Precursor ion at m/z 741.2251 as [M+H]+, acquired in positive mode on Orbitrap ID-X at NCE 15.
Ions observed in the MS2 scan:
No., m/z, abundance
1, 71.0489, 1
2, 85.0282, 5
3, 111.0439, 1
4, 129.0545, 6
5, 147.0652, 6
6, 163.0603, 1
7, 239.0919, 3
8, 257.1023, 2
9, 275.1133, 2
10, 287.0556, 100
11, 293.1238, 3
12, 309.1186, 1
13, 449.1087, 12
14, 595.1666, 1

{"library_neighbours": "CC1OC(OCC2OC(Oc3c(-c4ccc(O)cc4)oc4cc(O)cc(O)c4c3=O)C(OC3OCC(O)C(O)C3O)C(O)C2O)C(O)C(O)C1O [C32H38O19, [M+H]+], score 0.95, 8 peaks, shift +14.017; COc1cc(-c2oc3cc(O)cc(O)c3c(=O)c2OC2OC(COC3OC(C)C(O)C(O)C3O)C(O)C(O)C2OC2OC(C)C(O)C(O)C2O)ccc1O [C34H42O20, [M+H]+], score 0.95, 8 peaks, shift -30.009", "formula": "C33H40O19", "fragments": "449.1087 C21H21O11+, 287.0556 C15H11O6+, 147.0652 C6H11O4+, 129.0545 C6H9O3+, 85.0282 C4H5O2+", "np_class": "Shikimates and Phenylpropanoids / Flavonoids / Flavonols", "smiles": "CC1OC(OCC2OC(Oc3c(-c4ccc(O)cc4)oc4cc(O)cc(O)c4c3=O)C(OC3OC(C)C(O)C(O)C3O)C(O)C2O)C(O)C(O)C1O", "name": "Clitorin", "reported_from": "Lysimachia nummularia, Lysimachia fortunei, Lysimachia christinae, among others"}
